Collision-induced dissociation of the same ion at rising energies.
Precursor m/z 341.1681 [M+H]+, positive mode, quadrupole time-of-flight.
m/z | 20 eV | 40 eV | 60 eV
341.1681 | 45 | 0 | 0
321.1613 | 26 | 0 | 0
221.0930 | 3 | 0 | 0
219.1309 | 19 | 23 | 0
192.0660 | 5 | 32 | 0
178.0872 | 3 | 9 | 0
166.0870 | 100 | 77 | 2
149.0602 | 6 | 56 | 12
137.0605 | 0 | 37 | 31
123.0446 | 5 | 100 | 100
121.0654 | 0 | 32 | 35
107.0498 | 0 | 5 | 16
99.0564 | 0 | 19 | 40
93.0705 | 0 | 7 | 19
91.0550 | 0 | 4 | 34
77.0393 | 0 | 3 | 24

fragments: 321.1613 C17H22FN2O3+; 219.1309 C10H17F2N2O+; 192.0660 C10H10NO3+; 149.0602 C9H9O2+; 123.0446 C7H7O2+; 99.0564 C4H7N2O+
formula: C17H22F2N2O3
smiles: N1(C(=O)NCC2CCCCC2(F)F)CCOc2cc(O)ccc2C1
